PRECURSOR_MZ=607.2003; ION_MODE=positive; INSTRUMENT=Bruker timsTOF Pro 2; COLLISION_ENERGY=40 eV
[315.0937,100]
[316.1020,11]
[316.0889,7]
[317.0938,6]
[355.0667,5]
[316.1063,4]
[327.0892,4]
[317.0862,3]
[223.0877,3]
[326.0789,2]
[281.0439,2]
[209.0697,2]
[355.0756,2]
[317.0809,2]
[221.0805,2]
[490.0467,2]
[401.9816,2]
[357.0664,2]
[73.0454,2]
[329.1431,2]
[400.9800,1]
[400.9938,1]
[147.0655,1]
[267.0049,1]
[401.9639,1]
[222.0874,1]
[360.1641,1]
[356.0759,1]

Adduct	[2M+Na]+
Neutral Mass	292.1046
Formula	C15H17FN2OS
Smiles	CC(NC(=O)NCc1cc2cc(F)ccc2s1)C1CC1
Name	3-(1-cyclopropylethyl)-1-[(5-fluoro-1-benzothiophen-2-yl)methyl]urea
